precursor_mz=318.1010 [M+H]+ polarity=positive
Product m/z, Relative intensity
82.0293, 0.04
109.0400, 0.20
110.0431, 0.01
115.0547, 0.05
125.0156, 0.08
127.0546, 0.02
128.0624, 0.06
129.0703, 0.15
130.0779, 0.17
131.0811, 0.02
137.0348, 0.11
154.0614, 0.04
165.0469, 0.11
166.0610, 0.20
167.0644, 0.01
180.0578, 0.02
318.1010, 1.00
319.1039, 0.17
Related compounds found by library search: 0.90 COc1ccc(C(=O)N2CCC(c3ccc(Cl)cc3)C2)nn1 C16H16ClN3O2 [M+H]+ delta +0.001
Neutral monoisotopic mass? 317.0931
Candidate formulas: C16H16ClN3O2 (+2.0 ppm), C14H20FNO2S2 (+5.6 ppm), C9H13ClFN9O (+6.8 ppm), C12H20N3O3PS (-8.1 ppm); 55 CHNOPSFCl formulas within 10 ppm
Which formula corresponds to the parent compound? C16H16ClN3O2
Main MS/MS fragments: 166.0610 C7H8N3O2+; 165.0469 C10H10Cl+; 130.0779 C10H10+; 129.0703 C10H9+; 109.0400 C5H5N2O+
Total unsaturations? 10
Annotated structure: COc1cc(C(=O)N2CCC(c3cccc(Cl)c3)C2)ncn1
Instrument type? Bruker timsTOF Pro 2
Energy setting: stepped 20/40/60 eV
Collision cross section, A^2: 176.4
